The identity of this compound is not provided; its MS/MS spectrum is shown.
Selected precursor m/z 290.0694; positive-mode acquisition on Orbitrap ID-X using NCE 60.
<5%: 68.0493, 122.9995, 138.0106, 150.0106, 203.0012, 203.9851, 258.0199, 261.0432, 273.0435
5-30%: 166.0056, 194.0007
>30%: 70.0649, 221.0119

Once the [M+H]+ adduct is accounted for, M = 290.0694 - 1.0073 = 289.0621 Da.
Formula: C14H12ClN3O2, +1.1 ppm, RDBE 10 (one of 19 candidates at 5 ppm).
Here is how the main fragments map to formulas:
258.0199 C13H7ClN2O2+, loss of CH6N
221.0119 C10H6ClN2O2+, loss of C4H7N
203.9851 C10H3ClNO2+, loss of C4H10N2
70.0649 C4H8N+, loss of C10H5ClN2O2; pyrrolinium (proline/pyrrolidine immonium)
The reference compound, O=c1nc(C2CCCN2)[nH]c2c1oc1ccc(Cl)cc12, has the formula C14H12ClN3O2.
Which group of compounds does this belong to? Benzofurans
